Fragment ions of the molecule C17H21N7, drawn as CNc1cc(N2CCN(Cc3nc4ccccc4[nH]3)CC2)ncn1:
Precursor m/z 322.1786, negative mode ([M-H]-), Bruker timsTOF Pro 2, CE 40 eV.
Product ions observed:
strong (>30%): 130.0536 [C8H6N2-]
medium (5-30%): 123.0679 [C5H7N4-] 131.0612 [C8H7N2-] 135.0677 [C6H7N4-] 149.0846 [C7H9N4-] 172.0886 [C10H10N3-] 186.1031 [C11H12N3-] 192.1255 [C9H14N5-] 322.1778 [C17H20N7-]
weak (<5%): 143.0614 [C9H7N2-] 198.1032 [C12H12N3-]
